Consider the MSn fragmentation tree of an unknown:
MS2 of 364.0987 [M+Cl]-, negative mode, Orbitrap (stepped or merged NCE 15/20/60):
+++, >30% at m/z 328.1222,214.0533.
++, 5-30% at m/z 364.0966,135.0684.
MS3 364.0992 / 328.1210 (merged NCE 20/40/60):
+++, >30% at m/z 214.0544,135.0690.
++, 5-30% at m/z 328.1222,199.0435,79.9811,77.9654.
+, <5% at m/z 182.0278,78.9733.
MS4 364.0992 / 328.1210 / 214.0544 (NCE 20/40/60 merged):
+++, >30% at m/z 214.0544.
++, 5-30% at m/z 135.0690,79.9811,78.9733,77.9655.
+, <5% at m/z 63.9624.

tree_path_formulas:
C15H23ClNO5S-, minus ClH gives C15H22NO5S-, minus C6H10O2 gives C9H12NO3S-
{"formula": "C15H23NO5S", "smiles": "COc1cc(C)c(C)cc1S(=O)(=O)NCC1(O)CCOCC1"}
